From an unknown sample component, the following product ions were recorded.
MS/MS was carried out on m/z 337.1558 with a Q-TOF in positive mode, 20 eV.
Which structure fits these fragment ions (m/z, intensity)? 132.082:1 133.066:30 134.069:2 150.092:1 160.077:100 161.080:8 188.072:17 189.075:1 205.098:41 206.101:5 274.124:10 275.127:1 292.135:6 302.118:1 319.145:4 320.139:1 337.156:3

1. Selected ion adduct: [M+H]+
2. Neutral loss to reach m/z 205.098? C9H8O
3. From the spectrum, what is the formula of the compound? C20H20N2O3
4. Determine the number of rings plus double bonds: 12
5. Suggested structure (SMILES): COc1ccc2[nH]cc(CC(=O)NC3c4ccccc4CC3O)c2c1
